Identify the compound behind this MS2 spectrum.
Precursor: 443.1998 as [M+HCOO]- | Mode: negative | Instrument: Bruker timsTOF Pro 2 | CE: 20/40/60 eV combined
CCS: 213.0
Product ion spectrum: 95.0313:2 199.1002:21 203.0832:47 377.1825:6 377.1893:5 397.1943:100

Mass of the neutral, [M+HCOO]- basis: 443.1998 - 44.9982 = 398.2016 Da
81 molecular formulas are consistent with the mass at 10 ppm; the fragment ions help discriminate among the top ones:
C20H28F2N2O4 -0.3 ppm, 100%
C23H27FN2O3 +2.6 ppm, 100%
C21H24F2N6 -3.7 ppm, 100%
Fragments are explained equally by C23H27FN2O3 and C21H24F2N6; identified formula C23H27FN2O3 (+2.6 ppm, RDBE 11).
Taking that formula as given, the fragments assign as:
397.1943 C23H26FN2O3-, loss of formic acid from the adduct (CH2O2)
203.0832 C11H11N2O2-, loss of C13H17FO3
In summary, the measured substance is O=C(NC(c1ccccc1F)C1CCCC1)C1CCN(C(=O)c2ccco2)CC1, of composition C23H27FN2O3.
